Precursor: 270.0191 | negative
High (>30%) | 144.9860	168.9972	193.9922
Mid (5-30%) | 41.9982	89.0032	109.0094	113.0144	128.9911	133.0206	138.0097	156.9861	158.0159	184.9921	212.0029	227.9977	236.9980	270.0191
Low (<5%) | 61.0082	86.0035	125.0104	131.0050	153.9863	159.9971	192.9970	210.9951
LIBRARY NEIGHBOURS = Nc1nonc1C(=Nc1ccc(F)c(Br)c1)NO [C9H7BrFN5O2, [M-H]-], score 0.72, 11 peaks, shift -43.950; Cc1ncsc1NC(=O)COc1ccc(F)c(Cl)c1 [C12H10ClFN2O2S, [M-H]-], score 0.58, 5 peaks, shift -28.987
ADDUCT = [M-H]-
CANDIDATE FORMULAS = C5H5F4N7S (+0.2 ppm), C7H3F2N7O3 (-0.6 ppm), C15H7F2NS (-1.3 ppm), C12H14ClNS2 (+2.8 ppm), C9H7ClFN5O2 (-3.2 ppm); 18 CHNOPSFCl formulas within 5 ppm
FORMULA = C9H7ClFN5O2
CLASS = Benzenoids > Benzene and substituted derivatives > Halobenzenes
SMILES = c1(C(=Nc2ccc(F)c(Cl)c2)NO)nonc1N
INSTRUMENT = Orbitrap ID-X, MSn scans merged into one pseudo-MS2
COLLISION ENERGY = NCE 20/30/40/60 merged
